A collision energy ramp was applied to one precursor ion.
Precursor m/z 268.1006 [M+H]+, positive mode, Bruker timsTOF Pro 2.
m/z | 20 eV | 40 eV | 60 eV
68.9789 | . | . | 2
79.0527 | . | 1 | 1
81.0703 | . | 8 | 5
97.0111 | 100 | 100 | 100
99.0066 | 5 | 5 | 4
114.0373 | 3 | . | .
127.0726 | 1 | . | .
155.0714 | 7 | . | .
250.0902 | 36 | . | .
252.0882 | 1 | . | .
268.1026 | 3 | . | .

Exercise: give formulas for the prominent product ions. 250.0902 C13H16NO2S+; 97.0111 C5H5S+
Provide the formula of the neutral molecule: C13H17NO3S
Annotation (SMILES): N(Cc1ccsc1)C(=O)C1CCCC(C(=O)O)C1
